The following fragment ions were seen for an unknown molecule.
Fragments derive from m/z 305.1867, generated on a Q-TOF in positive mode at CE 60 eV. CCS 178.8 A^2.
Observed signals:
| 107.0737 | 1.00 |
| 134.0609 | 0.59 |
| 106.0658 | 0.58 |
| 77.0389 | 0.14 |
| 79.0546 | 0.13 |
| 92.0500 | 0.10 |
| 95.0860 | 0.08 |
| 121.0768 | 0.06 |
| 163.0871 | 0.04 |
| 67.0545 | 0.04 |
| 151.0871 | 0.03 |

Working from [M+H]+: M = 305.1867 - 1.0073 = 304.1794 Da.
Entry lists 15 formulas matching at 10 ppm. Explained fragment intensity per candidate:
C17H24N2O3 +2.4 ppm, 98%
C10H21FN8O2 +7.5 ppm, 79%
C12H22F2N6O -9.5 ppm, 79%
On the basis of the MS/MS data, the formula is C17H24N2O3 (+2.4 ppm; 7 rings and double bonds).
Assigned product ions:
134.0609 C8H8NO+, loss of C9H17NO2
107.0737 C7H9N+, loss of C10H16NO3
106.0658 C7H8N+, loss of C10H17NO3
95.0860 C7H11+, loss of C10H14N2O3
92.0500 C6H6N+, loss of C11H19NO3
79.0546 C6H7+, loss of C11H18N2O3
77.0389 C6H5+, loss of C11H20N2O3
For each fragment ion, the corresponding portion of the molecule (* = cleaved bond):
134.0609 *C(=O)Cc1ccc(C)nc1
107.0737 *Cc1ccc(C)nc1
106.0658 *Cc1ccc(C)nc1
95.0860 *CC1(*)CCCCC1
Output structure COC(=O)C1(CNC(=O)Cc2ccc(C)nc2)CCCCC1, formula C17H24N2O3.
